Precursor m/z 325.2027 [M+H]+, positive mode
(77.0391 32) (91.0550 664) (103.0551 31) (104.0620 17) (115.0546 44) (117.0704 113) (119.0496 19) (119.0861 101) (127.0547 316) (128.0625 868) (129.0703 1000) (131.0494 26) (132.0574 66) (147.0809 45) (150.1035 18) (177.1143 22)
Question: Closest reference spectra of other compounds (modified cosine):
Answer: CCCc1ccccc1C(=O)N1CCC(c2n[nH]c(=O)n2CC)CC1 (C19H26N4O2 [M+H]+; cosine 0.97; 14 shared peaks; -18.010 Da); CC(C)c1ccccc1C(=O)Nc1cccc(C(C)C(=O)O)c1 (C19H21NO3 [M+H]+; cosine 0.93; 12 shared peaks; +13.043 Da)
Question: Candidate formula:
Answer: C19H24N4O
Question: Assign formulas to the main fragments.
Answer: 129.0703 C10H9+; 128.0625 C10H8+; 127.0547 C10H7+; 117.0704 C9H9+; 91.0550 C7H7+
Question: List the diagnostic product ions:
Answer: 91.0550 = benzyl/tropylium, 77.0391 = phenyl
Question: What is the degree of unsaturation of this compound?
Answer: 10
Question: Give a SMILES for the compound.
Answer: CCCc1ccccc1C(=O)N1CCn2c(CC3CC3)nnc2C1
Question: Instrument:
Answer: Bruker timsTOF Pro 2
Question: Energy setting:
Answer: 60 eV
Question: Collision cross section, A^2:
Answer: 181.7
